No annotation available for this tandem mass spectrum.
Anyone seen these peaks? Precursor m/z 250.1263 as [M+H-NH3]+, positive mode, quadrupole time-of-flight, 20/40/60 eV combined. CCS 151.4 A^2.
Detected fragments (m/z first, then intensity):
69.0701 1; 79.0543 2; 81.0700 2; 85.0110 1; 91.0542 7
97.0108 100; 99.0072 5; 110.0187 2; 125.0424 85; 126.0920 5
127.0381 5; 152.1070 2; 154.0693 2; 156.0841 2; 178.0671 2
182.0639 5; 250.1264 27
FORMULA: C14H22N2OS
GROUPS: amide, primary amine, thiophene
SMILES: CC(Cc1cccs1)N(C)C(=O)CC1(N)CCC1
